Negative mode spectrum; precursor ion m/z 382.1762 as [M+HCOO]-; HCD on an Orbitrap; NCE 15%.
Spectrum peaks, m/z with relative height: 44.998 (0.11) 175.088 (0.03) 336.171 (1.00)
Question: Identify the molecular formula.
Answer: C20H23N3O2
Question: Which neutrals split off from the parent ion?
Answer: CH2O2 (formic acid from the adduct) to 336.171
Question: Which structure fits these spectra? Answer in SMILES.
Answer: CCN1C(=O)Cc2cc(NC(=O)NCCCc3ccccc3)ccc21
